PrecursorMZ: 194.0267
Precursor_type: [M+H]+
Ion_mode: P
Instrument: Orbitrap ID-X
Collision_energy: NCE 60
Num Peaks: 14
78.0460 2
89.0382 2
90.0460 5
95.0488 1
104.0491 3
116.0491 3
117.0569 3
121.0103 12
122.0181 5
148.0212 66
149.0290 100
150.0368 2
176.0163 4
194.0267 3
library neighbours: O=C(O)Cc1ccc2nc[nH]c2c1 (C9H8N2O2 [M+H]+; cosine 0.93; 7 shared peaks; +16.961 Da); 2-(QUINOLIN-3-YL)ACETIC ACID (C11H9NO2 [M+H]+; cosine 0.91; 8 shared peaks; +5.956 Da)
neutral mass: 193.0197
formula: C9H7NO2S
precursor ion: C9H8NO2S+
neutral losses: H2O (water) to 176.0163; CH2O2 (formic acid (or H2O + CO)) to 148.0212
groups: carboxylic acid, benzene ring, thiazole
smiles: O=C(O)Cc1ccc2ncsc2c1
